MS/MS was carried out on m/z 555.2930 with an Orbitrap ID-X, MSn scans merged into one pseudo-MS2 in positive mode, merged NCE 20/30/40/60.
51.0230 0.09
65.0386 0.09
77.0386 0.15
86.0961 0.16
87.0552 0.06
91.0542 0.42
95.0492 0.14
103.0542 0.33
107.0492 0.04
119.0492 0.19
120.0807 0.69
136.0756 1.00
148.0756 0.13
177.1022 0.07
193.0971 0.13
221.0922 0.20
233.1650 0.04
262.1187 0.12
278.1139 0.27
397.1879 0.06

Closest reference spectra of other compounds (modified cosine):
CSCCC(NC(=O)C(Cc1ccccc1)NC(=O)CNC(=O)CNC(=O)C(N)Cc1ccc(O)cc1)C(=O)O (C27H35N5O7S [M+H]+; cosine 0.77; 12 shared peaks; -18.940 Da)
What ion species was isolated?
[M+H]+
Formulas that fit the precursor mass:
C28H38N6O6 (+0.8 ppm), C23H47ClF4N4S2 (-1.7 ppm), C26H40F6N4S (-3.7 ppm); 157 CHNOPSFCl formulas within 5 ppm
Which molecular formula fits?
C28H38N6O6
m/z 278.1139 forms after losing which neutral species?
C15H23N3O2
Structural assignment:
CC(C)CC(NC(=O)C(Cc1ccccc1)NC(=O)CNC(=O)CNC(=O)C(N)Cc1ccc(O)cc1)C(N)=O
Name:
Leu-Enkephalin amide
